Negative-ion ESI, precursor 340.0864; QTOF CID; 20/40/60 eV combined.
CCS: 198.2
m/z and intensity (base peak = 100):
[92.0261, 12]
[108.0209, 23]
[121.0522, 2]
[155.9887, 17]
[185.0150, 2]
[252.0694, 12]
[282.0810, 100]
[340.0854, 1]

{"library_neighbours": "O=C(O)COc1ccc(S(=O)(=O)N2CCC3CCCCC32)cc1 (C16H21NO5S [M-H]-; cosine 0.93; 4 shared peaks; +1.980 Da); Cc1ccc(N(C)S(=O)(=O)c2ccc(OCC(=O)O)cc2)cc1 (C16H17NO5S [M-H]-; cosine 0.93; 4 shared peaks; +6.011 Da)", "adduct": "[M-H]-", "formula": "C15H19NO6S", "fragments": "282.0810 C13H16NO4S-, 252.0694 C12H14NO3S-, 155.9887 C6H4O3S-, 92.0261 C6H4O-", "smiles": "CN(CC1=CCCOC1)S(=O)(=O)c1ccc(OCC(=O)O)cc1"}
